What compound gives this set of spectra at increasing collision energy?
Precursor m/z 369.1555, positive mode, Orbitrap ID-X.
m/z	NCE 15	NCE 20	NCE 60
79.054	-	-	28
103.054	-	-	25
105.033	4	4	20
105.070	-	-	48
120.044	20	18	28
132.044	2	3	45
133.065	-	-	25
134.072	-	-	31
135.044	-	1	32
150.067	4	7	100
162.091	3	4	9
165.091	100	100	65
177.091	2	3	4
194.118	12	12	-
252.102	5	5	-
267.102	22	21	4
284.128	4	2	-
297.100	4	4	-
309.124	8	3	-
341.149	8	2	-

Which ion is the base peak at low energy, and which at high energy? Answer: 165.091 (C10H13O2+) and 150.067 (C9H10O2+), respectively.
- By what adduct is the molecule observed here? [M+H]+
- Formula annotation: C19H20N4O4
- Which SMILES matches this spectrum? COc1ccc(CCNC(=O)Cn2nnc3ccccc3c2=O)cc1OC
